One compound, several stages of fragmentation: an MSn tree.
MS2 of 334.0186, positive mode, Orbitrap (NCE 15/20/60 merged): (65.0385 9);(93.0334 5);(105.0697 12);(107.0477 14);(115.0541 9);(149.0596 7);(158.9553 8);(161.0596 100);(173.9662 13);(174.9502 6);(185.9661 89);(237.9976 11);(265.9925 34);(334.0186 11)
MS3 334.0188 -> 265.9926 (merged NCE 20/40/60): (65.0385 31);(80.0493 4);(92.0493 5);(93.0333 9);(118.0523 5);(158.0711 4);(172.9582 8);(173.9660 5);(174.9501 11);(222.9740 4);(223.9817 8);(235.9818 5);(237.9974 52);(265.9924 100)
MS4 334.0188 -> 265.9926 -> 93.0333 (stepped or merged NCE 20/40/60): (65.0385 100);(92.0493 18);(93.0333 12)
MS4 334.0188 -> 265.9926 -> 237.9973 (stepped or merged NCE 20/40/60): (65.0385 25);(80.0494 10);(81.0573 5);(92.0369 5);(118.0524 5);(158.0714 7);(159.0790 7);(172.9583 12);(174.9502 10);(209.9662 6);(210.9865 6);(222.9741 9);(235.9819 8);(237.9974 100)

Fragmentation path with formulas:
C14H13BrN3O2+ -(C4H4O)-> C10H9BrN3O+ -(C4H4BrN3)-> C6H5O+
C14H13BrN3O2+ -(C4H4O)-> C10H9BrN3O+ -(CO)-> C9H9BrN3+
Question: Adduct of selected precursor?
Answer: [M+H]+
Question: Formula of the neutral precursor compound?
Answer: C14H12BrN3O2
Question: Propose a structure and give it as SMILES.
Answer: Brc1cnc(NCC(c2ccco2)c2ccco2)nc1
